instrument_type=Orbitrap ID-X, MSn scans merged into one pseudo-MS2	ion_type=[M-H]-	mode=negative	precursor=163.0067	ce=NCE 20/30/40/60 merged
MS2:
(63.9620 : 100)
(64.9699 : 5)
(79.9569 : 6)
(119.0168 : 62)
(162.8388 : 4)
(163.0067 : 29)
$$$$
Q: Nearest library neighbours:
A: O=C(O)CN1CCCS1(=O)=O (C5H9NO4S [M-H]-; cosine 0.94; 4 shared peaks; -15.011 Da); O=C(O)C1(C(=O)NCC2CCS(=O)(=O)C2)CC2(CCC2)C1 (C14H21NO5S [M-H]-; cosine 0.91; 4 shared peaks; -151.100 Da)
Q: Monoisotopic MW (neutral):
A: 164.0143
Q: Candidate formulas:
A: C8H5ClN2 (-0.9 ppm), C5H8O4S (-2.2 ppm), C6HFN4O (+3.3 ppm)
Q: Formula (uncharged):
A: C5H8O4S
Q: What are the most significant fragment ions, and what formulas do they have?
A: 119.0168 C4H7O2S-, 79.9569 O3S-, 64.9699 HO2S-, 63.9620 O2S-
Q: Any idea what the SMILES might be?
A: O=C(O)C1CCS(=O)(=O)C1
